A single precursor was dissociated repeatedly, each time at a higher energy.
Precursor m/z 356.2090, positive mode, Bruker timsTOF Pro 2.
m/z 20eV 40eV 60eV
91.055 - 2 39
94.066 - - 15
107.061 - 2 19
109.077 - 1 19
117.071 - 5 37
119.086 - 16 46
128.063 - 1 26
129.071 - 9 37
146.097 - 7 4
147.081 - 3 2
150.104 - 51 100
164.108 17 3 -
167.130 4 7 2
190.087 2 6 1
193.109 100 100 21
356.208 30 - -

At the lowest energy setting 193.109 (C9H13N4O+) is the base peak; at the highest, 150.104 (C8H12N3+) is.
How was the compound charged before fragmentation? [M+H]+
Which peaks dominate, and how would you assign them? 193.109 C9H13N4O+, 164.108 C10H14NO+, 150.104 C8H12N3+, 129.071 C10H9+, 128.063 C10H8+, 119.086 C9H11+, 117.071 C9H9+, 109.077 C6H9N2+
Which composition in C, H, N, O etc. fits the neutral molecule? C19H25N5O2
SMILES: Cc1cc(CNC(=O)N2CCc3ccccc3C2CO)nc(N(C)C)n1
